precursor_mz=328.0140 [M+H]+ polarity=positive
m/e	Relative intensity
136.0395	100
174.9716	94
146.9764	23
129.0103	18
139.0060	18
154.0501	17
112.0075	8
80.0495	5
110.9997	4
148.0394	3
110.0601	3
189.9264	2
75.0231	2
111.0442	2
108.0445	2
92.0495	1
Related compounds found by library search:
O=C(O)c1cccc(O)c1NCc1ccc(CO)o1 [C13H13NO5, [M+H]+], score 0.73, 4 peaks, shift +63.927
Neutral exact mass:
327.0065
Possible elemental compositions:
C6H10F4N3O4PS (+0.5 ppm), C14H11Cl2NO4 (+0.6 ppm), C18H5ClF3N (+1.4 ppm), C10H12ClFNO6P (-2.3 ppm), C9H13NO8S2 (-4.7 ppm); 45 CHNOPSFCl formulas within 5 ppm
Which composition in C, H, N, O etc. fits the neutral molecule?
C14H11Cl2NO4
Deduced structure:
O=C(O)c1ccc(NCc2cc(Cl)cc(Cl)c2O)cc1O
MS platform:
Orbitrap ID-X
CE:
60% (normalized)
